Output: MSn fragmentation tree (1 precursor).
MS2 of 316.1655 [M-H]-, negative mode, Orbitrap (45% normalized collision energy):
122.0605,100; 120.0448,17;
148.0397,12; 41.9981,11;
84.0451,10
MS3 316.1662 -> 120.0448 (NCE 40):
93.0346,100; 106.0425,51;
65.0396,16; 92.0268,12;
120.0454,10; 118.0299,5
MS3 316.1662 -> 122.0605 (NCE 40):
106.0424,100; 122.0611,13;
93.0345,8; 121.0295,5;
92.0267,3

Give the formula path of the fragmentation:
C17H22N3O3- -(C10H16N2O2)-> C7H6NO-
C17H22N3O3- -(C10H14N2O2)-> C7H8NO-
Elemental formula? C17H23N3O3. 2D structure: O=C(NCc1cccc(O)c1)NC1CCN(C(=O)C2CC2)CC1.
